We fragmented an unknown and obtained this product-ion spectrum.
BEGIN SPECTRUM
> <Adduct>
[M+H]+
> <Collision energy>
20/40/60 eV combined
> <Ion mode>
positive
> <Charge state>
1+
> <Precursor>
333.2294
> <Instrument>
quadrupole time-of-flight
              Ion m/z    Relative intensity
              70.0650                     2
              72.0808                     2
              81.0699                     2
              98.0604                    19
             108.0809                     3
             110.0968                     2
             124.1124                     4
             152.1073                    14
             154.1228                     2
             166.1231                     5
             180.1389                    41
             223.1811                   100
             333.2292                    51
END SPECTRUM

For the [M+H]+ case the neutral comes to 333.2294 - 1.0073 = 332.2221 Da.
10 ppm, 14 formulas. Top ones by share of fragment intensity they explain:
C15H29FN4O3 -0.7 ppm, 100%
C16H33N2O3P -2.3 ppm, 100%
C18H28N4O2 +2.7 ppm, 100%
C11H25FN10O +7.3 ppm, 100%
Tied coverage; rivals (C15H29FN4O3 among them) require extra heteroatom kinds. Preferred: C18H28N4O2, +2.7 ppm, RDBE 7.
The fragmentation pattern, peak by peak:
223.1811 C13H23N2O+, loss of C5H6N2O
180.1389 C11H18NO+, loss of C7H11N3O
166.1231 C10H16NO+, loss of C8H13N3O
152.1073 C9H14NO+, loss of C9H15N3O
124.1124 C8H14N+, loss of C10H15N3O2
98.0604 C5H8NO+, loss of C13H21N3O
Putative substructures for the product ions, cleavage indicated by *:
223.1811 *C(C)N1CCC(CC(=O)N2CCCC2)CC1
180.1389 *CCC(CC*)CC(=O)N1CCCC1
124.1124 *CC1CCN(C(*)C)CC1
98.0604 *C(=O)N1CCCC1
Note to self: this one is N1(C(C)c2nc(C)cc(O)n2)CCC(CC(=O)N2CCCC2)CC1, C18H28N4O2.
